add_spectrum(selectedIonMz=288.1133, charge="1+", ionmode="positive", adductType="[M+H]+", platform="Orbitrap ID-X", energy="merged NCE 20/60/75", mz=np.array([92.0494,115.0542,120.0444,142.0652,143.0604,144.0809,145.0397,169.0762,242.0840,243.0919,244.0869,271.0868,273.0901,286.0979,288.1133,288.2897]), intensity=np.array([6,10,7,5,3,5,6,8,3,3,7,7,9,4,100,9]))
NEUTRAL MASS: 287.1059
FRAGMENTS: 273.0901 C17H11N3O+; 271.0868 C18H11N2O+; 244.0869 C16H10N3+; 145.0397 C8H5N2O+; 115.0542 C9H7+
NEUTRAL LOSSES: H3N (ammonia) to 271.0868
FORMULA: C18H13N3O
RDBE: 14
SMILES: O=c1c2ccccc2nc2n1CCc1c-2[nH]c2ccccc12
NAME: Rutaecarpine
REPORTED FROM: Tetradium ruticarpum, Zanthoxylum integrifoliolum, Zanthoxylum rhetsum, Phellodendron chinense, among others
